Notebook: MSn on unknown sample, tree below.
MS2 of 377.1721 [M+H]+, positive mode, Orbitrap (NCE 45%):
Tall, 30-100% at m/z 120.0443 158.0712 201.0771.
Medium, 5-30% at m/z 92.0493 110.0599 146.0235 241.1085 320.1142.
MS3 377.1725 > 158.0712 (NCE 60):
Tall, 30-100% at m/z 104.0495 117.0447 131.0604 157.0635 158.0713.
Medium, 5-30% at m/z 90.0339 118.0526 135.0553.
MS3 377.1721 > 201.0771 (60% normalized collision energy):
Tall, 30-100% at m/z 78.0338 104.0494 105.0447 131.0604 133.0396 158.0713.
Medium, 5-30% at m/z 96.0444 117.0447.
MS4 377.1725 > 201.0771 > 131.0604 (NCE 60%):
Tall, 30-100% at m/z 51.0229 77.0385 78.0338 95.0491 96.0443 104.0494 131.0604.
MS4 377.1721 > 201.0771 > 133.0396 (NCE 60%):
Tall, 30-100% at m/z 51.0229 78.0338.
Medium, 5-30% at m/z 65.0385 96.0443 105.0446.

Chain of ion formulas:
C20H21N6O2+ -(C11H13N3O2)-> C9H8N3+
C20H21N6O2+ -(C10H12N2O)-> C10H9N4O+ -(C2H2N2O)-> C8H7N2+
C20H21N6O2+ -(C10H12N2O)-> C10H9N4O+ -(C3H4N2)-> C7H5N2O+
{"formula": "C20H20N6O2", "smiles": "O=C(NCc1cccnc1-n1ccnc1)Nc1cccc(C(=O)NC2CC2)c1"}
